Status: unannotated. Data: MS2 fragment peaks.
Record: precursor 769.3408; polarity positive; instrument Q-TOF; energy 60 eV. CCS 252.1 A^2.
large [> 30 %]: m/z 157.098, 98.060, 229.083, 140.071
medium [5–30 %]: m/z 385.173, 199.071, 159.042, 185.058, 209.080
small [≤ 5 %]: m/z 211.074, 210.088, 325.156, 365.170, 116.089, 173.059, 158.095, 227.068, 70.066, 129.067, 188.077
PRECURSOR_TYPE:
[2M+H]+
Top-ranked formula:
C19H23F3N2O3
Elucidated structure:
c1ccc(C2(NC(=O)CC3CCCC(=O)N3)CCOCC2)cc1C(F)(F)F
